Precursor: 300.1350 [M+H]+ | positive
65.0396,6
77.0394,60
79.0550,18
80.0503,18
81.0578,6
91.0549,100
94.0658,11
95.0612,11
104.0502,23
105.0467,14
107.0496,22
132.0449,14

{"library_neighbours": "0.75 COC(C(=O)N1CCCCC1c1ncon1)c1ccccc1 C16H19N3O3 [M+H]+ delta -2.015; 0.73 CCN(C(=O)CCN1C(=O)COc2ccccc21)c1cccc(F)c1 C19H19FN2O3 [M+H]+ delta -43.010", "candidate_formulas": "C16H17N3O3 (+2.4 ppm), C12H21F3NO2P (+5.1 ppm), C10H18N7O2P (+5.9 ppm), C10H22ClN3O5 (+9.8 ppm); 31 CHNOPSFCl formulas within 10 ppm", "formula": "C16H17N3O3", "fragments": "104.0502 C7H6N+, 91.0549 C7H7+, 77.0394 C6H5+", "groups": "carboxylic acid; amide; benzene ring; pyrazole", "smiles": "Cc1ccc(NC(=O)c2c(C3CC3)cnn2C)cc1C(=O)O", "instrument": "Bruker timsTOF Pro 2", "collision_energy": "60 eV", "ccs": "168.0"}
